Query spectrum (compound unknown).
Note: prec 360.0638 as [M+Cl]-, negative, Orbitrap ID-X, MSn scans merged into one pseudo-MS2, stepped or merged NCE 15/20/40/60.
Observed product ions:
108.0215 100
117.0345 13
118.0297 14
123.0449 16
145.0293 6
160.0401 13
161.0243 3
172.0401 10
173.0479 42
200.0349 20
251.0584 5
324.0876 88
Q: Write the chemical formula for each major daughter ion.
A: 324.0876 C18H14NO5-, 200.0349 C11H6NO3-, 173.0479 C10H7NO2-, 172.0401 C10H6NO2-, 160.0401 C9H6NO2-, 123.0449 C7H7O2-, 118.0297 C7H4NO-, 117.0345 C8H5O-
Q: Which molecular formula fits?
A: C18H15NO5
Q: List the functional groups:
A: amide, methoxy, benzene ring
Q: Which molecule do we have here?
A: 2-(4-methoxyphenoxy)-N-(2-oxo-2H-chromen-4-yl)acetamide
Q: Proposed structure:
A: c1(OC)ccc(OCC(=O)Nc2cc(=O)oc3ccccc23)cc1
